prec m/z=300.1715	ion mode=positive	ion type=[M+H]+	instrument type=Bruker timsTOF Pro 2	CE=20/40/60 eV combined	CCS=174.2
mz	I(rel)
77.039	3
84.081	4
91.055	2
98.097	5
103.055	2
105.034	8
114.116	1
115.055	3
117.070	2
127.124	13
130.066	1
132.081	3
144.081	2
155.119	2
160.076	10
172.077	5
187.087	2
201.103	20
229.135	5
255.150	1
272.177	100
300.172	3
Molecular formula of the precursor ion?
C17H22N3O2+
Loss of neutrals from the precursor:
CO (carbon monoxide) to 272.177
Neutral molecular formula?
C17H21N3O2
Assigned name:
4-[(5-phenyl-1,2-oxazol-3-yl)methyl]-3-(propan-2-yl)piperazin-2-one
Deduced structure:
c1(-c2cc(CN3CCNC(=O)C3C(C)C)no2)ccccc1
